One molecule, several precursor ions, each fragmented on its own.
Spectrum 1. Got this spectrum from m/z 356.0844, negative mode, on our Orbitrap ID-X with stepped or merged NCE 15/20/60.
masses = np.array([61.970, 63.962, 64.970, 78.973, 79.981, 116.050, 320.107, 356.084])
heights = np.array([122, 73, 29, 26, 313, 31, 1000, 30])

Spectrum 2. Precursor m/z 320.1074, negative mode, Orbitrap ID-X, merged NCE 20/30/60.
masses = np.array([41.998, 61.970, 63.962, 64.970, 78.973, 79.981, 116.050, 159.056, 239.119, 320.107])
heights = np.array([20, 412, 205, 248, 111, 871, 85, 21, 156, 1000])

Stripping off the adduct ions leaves 321.1150 from 356.0844 as [M+Cl]-; 321.1147 from 320.1074 as [M-H]-.
Formula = C15H19N3O3S
Fragments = from the [M-H]- precursor, 239.119 C15H15N2O-; 79.981 H2NO2S-; 64.970 HO2S-; 63.962 O2S-; 61.970 NOS-
Smiles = NS(=O)(=O)CC1CCCN(C(=O)c2cc3ccccc3[nH]2)C1
